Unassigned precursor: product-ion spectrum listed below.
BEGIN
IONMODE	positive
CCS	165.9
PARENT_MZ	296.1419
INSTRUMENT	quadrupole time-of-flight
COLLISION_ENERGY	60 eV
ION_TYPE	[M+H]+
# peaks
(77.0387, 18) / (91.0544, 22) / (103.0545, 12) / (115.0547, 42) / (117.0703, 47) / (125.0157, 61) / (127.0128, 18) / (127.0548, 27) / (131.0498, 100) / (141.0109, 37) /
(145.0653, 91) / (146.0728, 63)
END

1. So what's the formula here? C16H22ClNO2
2. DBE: 6
3. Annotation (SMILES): OC1CCC(NC2CCCOc3c(Cl)cccc32)CC1
